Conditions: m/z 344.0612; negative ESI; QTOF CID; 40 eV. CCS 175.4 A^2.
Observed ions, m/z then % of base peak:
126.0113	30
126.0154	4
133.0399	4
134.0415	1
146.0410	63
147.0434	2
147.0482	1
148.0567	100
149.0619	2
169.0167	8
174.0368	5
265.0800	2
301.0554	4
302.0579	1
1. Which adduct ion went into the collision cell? [M-H]-
2. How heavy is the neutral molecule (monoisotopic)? 345.0680
3. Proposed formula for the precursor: C17H12ClFN3O2-
4. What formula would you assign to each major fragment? 301.0554 C16H11ClFN2O-, 174.0368 C10H5FNO-, 169.0167 C7H6ClN2O-, 148.0567 C9H7FN-, 146.0410 C9H5FN-, 133.0399 C7H5N2O-, 126.0113 C6H5ClN-
5. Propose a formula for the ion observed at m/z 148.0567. C9H7FN-
6. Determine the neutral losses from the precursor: CHNO (isocyanic acid) to 301.0554
7. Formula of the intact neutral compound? C17H13ClFN3O2
8. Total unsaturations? 12
9. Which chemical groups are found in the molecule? amide; benzene ring; indole; aryl fluoride; aryl chloride
10. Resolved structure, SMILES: NC(=O)c1cc(NC(=O)Cc2c[nH]c3cc(F)ccc23)ccc1Cl
11. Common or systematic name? 2-chloro-5-[2-(6-fluoro-1H-indol-3-yl)acetamido]benzamide
